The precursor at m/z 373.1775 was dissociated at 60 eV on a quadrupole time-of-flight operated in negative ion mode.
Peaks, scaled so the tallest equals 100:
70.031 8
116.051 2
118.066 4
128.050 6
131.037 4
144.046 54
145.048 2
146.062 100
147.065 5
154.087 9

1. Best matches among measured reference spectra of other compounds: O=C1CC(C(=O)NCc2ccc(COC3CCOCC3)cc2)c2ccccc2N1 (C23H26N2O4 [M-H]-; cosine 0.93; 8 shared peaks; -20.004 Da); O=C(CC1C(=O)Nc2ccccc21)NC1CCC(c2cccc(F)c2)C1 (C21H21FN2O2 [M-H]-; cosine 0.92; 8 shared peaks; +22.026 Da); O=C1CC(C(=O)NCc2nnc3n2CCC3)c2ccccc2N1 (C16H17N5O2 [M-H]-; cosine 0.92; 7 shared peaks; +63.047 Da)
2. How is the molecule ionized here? [M-H]-
3. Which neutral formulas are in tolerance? C20H26N2O5 (+1.6 ppm), C12H29Cl2FN8 (-7.6 ppm), C17H27F5O3 (-8.7 ppm); 75 CHNOPSFCl formulas within 10 ppm
4. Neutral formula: C20H26N2O5
5. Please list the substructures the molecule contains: carboxylic acid; amide; lactam; benzene ring
6. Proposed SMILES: O=C(O)CCN(CC1CCCO1)C(=O)CCN1C(=O)CCc2ccccc21
